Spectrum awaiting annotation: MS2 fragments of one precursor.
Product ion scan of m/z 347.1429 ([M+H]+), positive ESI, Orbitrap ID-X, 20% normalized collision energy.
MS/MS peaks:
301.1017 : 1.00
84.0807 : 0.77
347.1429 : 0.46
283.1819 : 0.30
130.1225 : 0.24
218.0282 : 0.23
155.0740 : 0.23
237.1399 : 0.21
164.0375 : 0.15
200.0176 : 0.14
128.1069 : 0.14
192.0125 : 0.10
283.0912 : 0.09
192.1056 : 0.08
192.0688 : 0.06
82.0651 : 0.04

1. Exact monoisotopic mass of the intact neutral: 346.1363
2. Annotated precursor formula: C15H24FN2O4S+
3. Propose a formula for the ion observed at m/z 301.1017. C13H18FN2O3S+
4. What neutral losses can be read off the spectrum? C2H6O (ethanol) to 301.1017
5. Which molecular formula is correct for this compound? C15H23FN2O4S
6. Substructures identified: alcohol; aniline nitrogen; sulfonamide; benzene ring; piperidine; aryl fluoride
7. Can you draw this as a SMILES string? CCOC1CCCN(S(=O)(=O)c2cc(F)ccc2NCCO)C1
